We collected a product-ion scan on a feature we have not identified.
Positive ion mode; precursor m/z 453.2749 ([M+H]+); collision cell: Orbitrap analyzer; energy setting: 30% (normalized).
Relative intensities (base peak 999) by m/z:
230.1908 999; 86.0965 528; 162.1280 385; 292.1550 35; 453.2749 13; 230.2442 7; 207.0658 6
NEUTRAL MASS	452.2675
PRECURSOR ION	C27H37N2O4+
FRAGMENTS	292.1550 C16H22NO4+, 230.1908 C16H24N+, 162.1280 C11H16N+, 86.0965 C5H12N+
FORMULA	C27H36N2O4
RDBE	11
CLASS	Piperidines / Phenylpiperidines
NP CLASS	Terpenoids > Diterpenoids
GROUPS	carboxylic acid, amide, aniline nitrogen, benzene ring, piperidine
SMILES	CCOc1cc(CC(=O)NC(CC(C)C)c2ccccc2N2CCCCC2)ccc1C(=O)O
NAME	Repaglinide
REPORTED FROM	Salvia regla
